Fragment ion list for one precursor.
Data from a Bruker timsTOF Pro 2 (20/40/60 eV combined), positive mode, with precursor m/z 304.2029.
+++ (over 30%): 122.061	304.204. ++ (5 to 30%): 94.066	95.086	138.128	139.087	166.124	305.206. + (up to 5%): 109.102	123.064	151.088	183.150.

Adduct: [M+H]+
Formula: C17H25N3O2
Smiles: Cc1c[nH]c(=O)c(CNC(=O)C2CNCC23CCCCC3)c1
